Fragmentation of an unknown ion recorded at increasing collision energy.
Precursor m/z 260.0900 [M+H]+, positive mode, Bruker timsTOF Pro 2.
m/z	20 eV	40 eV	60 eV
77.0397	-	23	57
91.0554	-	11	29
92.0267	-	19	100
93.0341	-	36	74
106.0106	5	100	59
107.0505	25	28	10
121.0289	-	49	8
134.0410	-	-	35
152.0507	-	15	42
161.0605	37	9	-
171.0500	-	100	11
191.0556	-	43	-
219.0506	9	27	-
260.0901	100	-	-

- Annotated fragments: 219.0506 C9H8F3NO2+, 191.0556 C8H8F3NO+, 161.0605 C10H9O2+, 121.0289 C7H5O2+, 106.0106 C3H2F2NO+
- Assigned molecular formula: C12H12F3NO2
- Output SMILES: C=CCOc1ccc(C(=O)NCC(F)(F)F)cc1
